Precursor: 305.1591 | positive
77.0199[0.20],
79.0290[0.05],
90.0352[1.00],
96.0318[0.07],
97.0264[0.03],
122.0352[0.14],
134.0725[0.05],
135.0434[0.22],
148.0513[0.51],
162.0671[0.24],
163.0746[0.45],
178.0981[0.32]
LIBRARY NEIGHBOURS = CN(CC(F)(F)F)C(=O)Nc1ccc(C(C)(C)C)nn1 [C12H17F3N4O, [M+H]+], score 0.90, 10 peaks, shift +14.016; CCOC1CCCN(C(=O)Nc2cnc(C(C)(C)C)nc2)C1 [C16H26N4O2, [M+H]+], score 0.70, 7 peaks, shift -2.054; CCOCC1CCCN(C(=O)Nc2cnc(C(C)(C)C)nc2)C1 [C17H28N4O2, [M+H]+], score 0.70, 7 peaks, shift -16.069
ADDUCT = [M+H]+
NEUTRAL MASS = 304.1511
FORMULA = C13H19F3N4O
SMILES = CN(CCC(F)(F)F)C(=O)Nc1ccc(C(C)(C)C)nn1
INSTRUMENT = Bruker timsTOF Pro 2
COLLISION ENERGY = 60 eV
CCS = 169.6
